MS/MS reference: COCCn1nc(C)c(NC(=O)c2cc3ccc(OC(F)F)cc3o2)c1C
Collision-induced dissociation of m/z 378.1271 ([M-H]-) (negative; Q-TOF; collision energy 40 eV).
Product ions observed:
(115.0188, 0.35) [C8H3O-]; (132.0213, 0.12); (133.0286, 0.03) [C8H5O2-]; (135.0251, 0.14) [C8H4FO-]; (143.0141, 0.07) [C9H3O2-]; (163.0203, 0.33) [C9H4FO2-]; (183.0263, 1.00) [C9H5F2O2-]
